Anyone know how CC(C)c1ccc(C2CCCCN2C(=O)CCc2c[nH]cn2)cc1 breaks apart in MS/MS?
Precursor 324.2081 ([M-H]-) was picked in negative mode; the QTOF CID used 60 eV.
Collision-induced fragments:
#1 [67.030, 0.07]
#2 [80.038, 0.03]
#3 [93.046, 0.02]
#4 [119.085, 0.09]
#5 [121.040, 0.09]
#6 [124.077, 0.24]
#7 [143.050, 0.60]
#8 [144.058, 0.69]
#9 [159.082, 1.00]
#10 [174.092, 0.02]
#11 [186.092, 0.02]
#12 [226.123, 0.05]
Ion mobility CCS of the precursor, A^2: 188.3
